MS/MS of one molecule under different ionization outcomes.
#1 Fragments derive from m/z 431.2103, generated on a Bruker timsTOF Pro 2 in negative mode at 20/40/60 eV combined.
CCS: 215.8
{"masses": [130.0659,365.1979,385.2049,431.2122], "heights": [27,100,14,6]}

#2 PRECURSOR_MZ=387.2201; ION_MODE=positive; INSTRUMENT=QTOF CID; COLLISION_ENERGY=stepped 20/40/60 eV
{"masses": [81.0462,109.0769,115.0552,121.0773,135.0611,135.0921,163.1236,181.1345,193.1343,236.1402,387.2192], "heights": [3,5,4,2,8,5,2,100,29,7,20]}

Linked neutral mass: 386.2121 from 431.2103 as [M+HCOO]-; 386.2128 from 387.2201 as [M+H]+
Provide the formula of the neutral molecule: C21H27FN4O2
Fragment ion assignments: from the [M+HCOO]- precursor, 385.2049 C21H26FN4O2-, 365.1979 C21H25N4O2-, 130.0659 C9H8N-
Enter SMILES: CCn1nccc1C1OCCCC1CNC(=O)NC1c2ccccc2CC1F
